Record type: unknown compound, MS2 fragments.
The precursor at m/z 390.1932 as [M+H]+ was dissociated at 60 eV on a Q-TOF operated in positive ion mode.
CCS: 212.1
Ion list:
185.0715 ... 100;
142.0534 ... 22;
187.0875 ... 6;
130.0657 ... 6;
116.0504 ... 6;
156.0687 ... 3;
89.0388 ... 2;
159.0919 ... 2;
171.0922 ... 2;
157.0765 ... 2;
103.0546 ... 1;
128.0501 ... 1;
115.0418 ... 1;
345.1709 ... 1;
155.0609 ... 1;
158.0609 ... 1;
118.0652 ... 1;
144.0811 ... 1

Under [M+H]+, neutral M equals 390.1932 - 1.0073 = 389.1859 Da.
Elemental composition C22H23N5O2 (+1.9 ppm, RDBE 14), picked from 77 formulas within 10 ppm.
Peak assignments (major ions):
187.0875 C11H11N2O+, loss of C11H13N3O
185.0715 C11H9N2O+, loss of C11H15N3O
142.0534 C9H6N2+, loss of C13H18N3O2
130.0657 C9H8N+, loss of C13H16N4O2
116.0504 C8H6N+, loss of C14H18N4O2
Fragment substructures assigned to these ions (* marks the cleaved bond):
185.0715 *C(=O)c1cc(C)n(-c2ccccc2)n1
142.0534 *c1cc(*)n(-c2ccccc2)n1
130.0657 *c1ccc2c(c1)CN(*)CC2
Output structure Cc1cc(C(=O)Nc2ccc3c(c2)CN(CC(N)=O)CC3)nn1-c1ccccc1, formula C22H23N5O2.
